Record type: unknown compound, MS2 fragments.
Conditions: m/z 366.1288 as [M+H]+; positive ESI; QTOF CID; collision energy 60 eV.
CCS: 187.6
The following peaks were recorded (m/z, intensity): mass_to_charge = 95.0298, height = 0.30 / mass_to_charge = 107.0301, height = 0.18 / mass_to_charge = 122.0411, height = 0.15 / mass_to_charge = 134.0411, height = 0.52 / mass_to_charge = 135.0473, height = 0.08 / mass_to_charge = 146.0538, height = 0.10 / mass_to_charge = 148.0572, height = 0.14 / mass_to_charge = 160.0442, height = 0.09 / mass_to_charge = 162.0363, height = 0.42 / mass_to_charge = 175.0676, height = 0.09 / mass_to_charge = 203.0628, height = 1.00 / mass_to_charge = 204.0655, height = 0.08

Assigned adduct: [M+H]+. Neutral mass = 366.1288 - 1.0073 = 365.1215 Da.
Candidate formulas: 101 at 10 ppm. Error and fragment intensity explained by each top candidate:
C15H14F3N7O +0.9 ppm, 100%
C17H20FN3O3S +1.6 ppm, 100%
C12H15F4N7O2 -2.2 ppm, 100%
C13H19F3N5O2P -3.6 ppm, 100%
Tie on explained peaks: C17H20FN3O3S vs C15H14F3N7O. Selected C17H20FN3O3S at +1.6 ppm, RDBE 9.
Key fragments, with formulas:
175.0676 C10H8FN2+, loss of C7H13NO3S
95.0298 C6H4F+, loss of C11H17N3O3S
Bond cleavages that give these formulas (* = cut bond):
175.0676 *c1cn(-c2cccc(F)c2)nc1C
95.0298 *c1cccc(F)c1
It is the C17H20FN3O3S compound drawn as Cc1nn(-c2cccc(F)c2)cc1C(=O)N1CCS(=O)(=O)CC(C)C1.
